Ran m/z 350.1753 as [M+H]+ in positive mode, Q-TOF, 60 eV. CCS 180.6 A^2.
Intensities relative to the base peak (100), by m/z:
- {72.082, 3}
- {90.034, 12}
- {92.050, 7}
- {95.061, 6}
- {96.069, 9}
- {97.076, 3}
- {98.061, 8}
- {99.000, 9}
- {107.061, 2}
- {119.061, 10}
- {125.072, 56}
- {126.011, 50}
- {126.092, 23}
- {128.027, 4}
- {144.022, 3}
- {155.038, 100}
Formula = C17H24ClN5O
Smiles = CCN1CCOC(CNc2nccc(C)c2Cl)C1c1ccnn1C
Name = 3-chloro-N-{[(2S,3S)-4-ethyl-3-(1-methyl-1H-pyrazol-5-yl)morpholin-2-yl]methyl}-4-methylpyridin-2-amine
